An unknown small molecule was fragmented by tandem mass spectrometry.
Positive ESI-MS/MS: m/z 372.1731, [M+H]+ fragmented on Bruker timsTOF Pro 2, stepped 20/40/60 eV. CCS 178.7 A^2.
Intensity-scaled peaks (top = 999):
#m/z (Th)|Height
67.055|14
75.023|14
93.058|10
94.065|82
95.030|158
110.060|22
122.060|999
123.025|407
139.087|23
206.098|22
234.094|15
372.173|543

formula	C20H22FN3O3
smiles	COc1ccc(CNC(=O)C2CCN(C(=O)c3ccc(F)cc3)CC2)cn1
name	1-(4-fluorobenzoyl)-N-[(6-methoxypyridin-3-yl)methyl]piperidine-4-carboxamide
